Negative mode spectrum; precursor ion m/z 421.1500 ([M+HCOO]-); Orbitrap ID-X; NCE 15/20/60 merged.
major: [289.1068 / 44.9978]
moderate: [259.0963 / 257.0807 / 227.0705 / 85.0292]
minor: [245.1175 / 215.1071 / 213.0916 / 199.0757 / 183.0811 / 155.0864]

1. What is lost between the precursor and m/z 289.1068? C5H8O4
2. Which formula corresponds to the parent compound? C20H24O7
3. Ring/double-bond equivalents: 9
4. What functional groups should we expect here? ester, lactone, aldehyde, alcohol, methoxy
5. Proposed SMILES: C=C(C)C(=O)OC1C(C=O)=CCCC(CO)=CC2OC(=O)C(=C)C2C1OC
